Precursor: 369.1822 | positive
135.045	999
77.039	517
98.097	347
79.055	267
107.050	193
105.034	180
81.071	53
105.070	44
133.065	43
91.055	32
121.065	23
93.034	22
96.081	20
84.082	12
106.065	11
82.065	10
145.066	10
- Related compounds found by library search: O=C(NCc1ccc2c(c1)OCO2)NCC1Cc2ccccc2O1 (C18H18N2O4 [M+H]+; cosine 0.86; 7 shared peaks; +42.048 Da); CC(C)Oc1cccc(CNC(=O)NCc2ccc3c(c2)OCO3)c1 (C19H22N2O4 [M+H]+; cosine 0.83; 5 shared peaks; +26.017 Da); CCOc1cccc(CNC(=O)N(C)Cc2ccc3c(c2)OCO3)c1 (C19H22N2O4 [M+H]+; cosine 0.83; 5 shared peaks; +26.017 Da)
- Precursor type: [M+H]+
- Candidate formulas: C19H29O5P (-0.9 ppm), C21H24N2O4 (+3.6 ppm), C17H26FN4O2P (-7.7 ppm); 68 CHNOPSFCl formulas within 10 ppm
- Give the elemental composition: C21H24N2O4
- What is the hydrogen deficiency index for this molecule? 11
- Key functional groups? urea; benzene ring; piperidine
- Proposed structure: O=C(NCc1cccc2c1OCO2)N1CCC(COc2ccccc2)CC1
- Which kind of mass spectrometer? Bruker timsTOF Pro 2
- Collision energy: 60 eV
